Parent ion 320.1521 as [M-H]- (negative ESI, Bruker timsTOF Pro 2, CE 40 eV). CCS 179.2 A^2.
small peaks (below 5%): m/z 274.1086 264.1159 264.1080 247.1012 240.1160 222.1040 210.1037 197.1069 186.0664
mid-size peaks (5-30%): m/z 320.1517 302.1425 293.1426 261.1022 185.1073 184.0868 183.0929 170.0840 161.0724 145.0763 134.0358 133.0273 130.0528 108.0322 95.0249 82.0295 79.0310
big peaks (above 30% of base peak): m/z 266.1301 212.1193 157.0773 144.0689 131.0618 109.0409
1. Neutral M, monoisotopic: 321.1590
2. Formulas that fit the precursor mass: C15H28FNOS2 (-0.8 ppm), C18H19N5O (+1.3 ppm), C12H21F2N5O3 (-5.8 ppm), C15H25F2NO2S (+6.1 ppm); 27 CHNOPSFCl formulas within 10 ppm
3. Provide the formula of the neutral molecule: C18H19N5O
4. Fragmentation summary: 212.1193 C13H14N3-, 157.0773 C10H9N2-, 144.0689 C9H8N2-, 131.0618 C8H7N2-, 109.0409 C5H5N2O-
5. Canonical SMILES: Cc1ccc2[nH]c(C3CCCN(C(=O)c4cncnc4)C3)nc2c1
